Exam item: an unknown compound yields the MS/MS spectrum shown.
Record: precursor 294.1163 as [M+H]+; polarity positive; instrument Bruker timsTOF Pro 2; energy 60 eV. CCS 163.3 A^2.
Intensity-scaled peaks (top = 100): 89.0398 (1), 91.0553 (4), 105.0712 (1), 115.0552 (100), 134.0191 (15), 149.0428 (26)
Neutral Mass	293.1086
Diagnostic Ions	91.0553 = benzyl/tropylium
Formula	C15H19NO3S
Smiles	CCN(CCC(=O)O)C(=O)C1SCCc2ccccc21
